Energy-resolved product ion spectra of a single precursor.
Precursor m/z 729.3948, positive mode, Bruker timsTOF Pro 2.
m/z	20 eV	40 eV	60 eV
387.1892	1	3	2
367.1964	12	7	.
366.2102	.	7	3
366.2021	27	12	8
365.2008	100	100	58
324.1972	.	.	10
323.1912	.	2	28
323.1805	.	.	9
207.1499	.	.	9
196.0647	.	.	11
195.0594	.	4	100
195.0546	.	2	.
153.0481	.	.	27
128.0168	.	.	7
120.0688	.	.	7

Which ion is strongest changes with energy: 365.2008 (C18H29N4O2S+) at the low end, 195.0594 (C9H11N2OS+) at the high end.
1. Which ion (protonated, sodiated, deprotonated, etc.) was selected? [2M+H]+
2. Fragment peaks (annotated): 365.2008 C18H29N4O2S+, 323.1912 C16H27N4OS+, 195.0594 C9H11N2OS+, 153.0481 C7H9N2S+
3. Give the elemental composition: C18H28N4O2S
4. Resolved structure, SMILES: N(C(C)=O)(c1nc(CNC2CCC(=O)NC2C(C)(C)C)cs1)C1CC1
